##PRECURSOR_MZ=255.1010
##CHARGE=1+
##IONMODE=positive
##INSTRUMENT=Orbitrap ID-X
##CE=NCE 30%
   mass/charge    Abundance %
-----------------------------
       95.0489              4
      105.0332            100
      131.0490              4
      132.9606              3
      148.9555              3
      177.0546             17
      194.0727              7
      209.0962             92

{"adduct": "[M+H]+", "formula": "C16H14O3", "precursor_ion": "C16H15O3+", "neutral_losses": "CH2O2 (formic acid (or H2O + CO)) to 209.0962, C6H6 (benzene) to 177.0546", "smiles": "c1ccccc1C(=O)c1cccc(C(C)C(=O)O)c1", "name": "Dexketoprofen"}
